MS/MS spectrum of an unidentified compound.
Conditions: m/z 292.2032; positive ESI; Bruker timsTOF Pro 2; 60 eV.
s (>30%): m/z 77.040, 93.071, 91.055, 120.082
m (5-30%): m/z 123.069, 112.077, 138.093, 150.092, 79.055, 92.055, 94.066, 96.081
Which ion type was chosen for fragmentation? [M+H]+
Molecule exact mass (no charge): 291.1947
What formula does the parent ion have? C16H26N3O2+
Which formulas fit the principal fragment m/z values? 93.071 C7H9+, 91.055 C7H7+, 77.040 C6H5+
m/z 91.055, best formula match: C7H7+
Determine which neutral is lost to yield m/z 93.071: C9H17N3O2
Q: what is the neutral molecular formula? C16H25N3O2
Total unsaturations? 6
What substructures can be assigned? amide; methoxy; tertiary amine; pyridine; piperidine
Suggested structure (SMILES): C1CN(Cc2ncc(C)c(OC)c2C)CCC1CC(N)=O
